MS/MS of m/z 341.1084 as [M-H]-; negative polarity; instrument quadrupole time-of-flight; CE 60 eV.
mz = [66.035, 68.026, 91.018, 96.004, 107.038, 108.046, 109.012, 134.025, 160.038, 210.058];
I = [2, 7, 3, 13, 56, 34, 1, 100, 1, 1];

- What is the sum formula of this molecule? C17H18N4O2S
- Assign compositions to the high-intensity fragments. 134.025 C7H4NO2-; 108.046 C6H6NO-; 96.004 C5H4S-; 68.026 C2H2N3-
- To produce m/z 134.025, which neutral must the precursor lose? C10H13N3S
- Connectivity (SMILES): O=C(CCc1ccsc1)Nc1cccc(OCCn2cncn2)c1
